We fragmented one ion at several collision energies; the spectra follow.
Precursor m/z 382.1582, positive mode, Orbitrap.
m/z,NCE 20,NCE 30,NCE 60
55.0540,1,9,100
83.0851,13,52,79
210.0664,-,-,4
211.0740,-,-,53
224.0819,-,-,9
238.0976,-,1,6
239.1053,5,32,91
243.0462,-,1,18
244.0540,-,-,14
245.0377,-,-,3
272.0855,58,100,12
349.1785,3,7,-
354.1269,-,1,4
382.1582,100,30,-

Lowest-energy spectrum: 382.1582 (C21H24N3O2S+) on top. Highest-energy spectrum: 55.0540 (C4H7+) on top.
{"adduct": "[M+H]+", "fragments": "272.0855 C14H14N3OS+, 244.0540 C12H10N3OS+, 83.0851 C6H11+, 55.0540 C4H7+", "formula": "C21H23N3O2S", "smiles": "CCN1C(=O)c2cccnc2Sc2cc(NC(=O)C3CCCCC3)ccc21", "name": "N-(6-ETHYL-5-OXO-5,6-DIHYDROPYRIDO[2,3-B][1,5]BENZOTHIAZEPIN-9-YL)CYCLOHEXANECARBOXAMIDE"}
